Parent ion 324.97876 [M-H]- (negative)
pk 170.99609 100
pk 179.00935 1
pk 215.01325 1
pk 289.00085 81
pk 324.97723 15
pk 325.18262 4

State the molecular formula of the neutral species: C13H8Cl2N2O4. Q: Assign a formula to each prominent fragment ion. 289.00085 C13H6ClN2O4-; 170.99609 C6H4ClN2O2-. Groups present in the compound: amide, phenol, nitro, benzene ring, aryl chloride. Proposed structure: O=C(Nc1ccc([N+](=O)[O-])cc1Cl)c1cc(Cl)ccc1O. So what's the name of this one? niclosamide. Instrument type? Orbitrap ID-X. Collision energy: NCE 30.
